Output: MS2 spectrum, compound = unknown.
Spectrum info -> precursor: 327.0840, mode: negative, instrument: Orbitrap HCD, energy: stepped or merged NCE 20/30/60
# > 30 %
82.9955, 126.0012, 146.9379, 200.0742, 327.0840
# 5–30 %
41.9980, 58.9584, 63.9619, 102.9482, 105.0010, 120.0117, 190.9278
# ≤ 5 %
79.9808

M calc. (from [M-H]-): 327.0840 + 1.0073 = 328.0913 Da
My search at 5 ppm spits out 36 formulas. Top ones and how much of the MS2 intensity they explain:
C14H20N2O3S2 -0.8 ppm, 71%
C12H14F2N6OS -1.6 ppm, 62%
C8H21N6O2PS2 +2.4 ppm, 71%
C11H18F2N2O5S +2.5 ppm, 71%
C11H21FN2O4S2 -4.3 ppm, 71%
Coverage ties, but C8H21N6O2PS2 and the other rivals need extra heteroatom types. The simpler C14H20N2O3S2 is right (-0.8 ppm; RDBE 6).
Which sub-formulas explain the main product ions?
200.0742 C9H14NO2S-, loss of C5H5NOS
126.0012 C5H4NOS-, loss of C9H15NO2S
120.0117 C3H6NO2S-, loss of C11H13NOS
82.9955 C4H3S-, loss of C10H16N2O3S
41.9980 CNO-, loss of C13H19NO2S2; cyanate
Each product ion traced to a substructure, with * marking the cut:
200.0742 *CC1CCN(S(=O)(=O)C2CC2)CC1
126.0012 *NC(=O)c1ccsc1
120.0117 *N(*)S(=O)(=O)C1CC1
82.9955 *c1ccsc1
The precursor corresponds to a C14H20N2O3S2 species with structure O=C(NCC1CCN(S(=O)(=O)C2CC2)CC1)c1ccsc1.
